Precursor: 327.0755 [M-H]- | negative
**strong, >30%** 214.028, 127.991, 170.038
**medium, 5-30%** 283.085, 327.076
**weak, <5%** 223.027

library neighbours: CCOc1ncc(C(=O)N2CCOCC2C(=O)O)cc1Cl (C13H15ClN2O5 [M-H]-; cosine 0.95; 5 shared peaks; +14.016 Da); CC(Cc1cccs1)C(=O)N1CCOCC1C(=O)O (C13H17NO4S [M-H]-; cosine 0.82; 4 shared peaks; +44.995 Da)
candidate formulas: C14H17ClN2O5 (+0.5 ppm), C15H18ClFN2OS (+4.7 ppm), C18H14F2N2S (-5.5 ppm), C16H19ClFO2P (+9.9 ppm); 82 CHNOPSFCl formulas within 10 ppm
formula: C14H17ClN2O5
fragments: 283.085 C13H16ClN2O3-; 223.027 C10H8ClN2O2-; 170.038 C8H9ClNO-; 127.991 C5H3ClNO-
smiles: CC(C)Oc1ncc(C(=O)N2CCOCC2C(=O)O)cc1Cl
instrument: Bruker timsTOF Pro 2
collision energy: stepped 20/40/60 eV
ccs: 246.4
